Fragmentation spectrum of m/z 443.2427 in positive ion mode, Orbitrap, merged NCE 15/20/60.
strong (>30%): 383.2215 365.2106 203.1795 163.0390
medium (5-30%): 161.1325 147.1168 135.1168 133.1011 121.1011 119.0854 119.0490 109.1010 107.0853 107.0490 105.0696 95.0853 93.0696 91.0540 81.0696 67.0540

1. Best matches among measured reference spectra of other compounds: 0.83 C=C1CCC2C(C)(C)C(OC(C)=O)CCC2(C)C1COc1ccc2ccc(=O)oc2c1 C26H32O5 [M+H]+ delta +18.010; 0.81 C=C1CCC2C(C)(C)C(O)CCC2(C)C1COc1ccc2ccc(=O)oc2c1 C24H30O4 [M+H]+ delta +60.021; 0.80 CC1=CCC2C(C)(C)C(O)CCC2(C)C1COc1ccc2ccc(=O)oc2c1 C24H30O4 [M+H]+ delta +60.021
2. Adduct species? [M+H]+
3. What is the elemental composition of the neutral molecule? C26H34O6
4. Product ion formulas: 383.2215 C24H31O4+, 203.1795 C15H23+, 163.0390 C9H7O3+
5. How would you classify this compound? Coumarins and derivatives
6. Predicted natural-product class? Shikimates and Phenylpropanoids; Coumarins
7. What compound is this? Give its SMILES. CC(=O)OC1CCC2(C)C(COc3ccc4ccc(=O)oc4c3)C(C)(O)CCC2C1(C)C
8. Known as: 3-O-Acetylepisamarcandin
9. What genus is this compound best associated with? Ferula
